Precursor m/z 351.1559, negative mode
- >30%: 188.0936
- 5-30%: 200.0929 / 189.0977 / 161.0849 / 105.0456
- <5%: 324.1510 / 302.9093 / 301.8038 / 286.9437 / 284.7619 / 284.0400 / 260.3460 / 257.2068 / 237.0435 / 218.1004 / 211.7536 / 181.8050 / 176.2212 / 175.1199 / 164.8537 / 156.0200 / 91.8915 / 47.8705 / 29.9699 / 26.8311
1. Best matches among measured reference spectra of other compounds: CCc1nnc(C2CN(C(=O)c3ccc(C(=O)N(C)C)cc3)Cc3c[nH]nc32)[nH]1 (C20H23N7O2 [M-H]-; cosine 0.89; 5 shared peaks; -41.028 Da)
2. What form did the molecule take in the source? [M-H]-
3. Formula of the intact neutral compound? C18H20N6O2
4. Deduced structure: CCc1nc(C2CN(C(=O)c3ccc(OC)cc3)Cc3cn[nH]c32)n[nH]1
5. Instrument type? Bruker timsTOF Pro 2
6. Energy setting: 40 eV
7. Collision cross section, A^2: 198.4
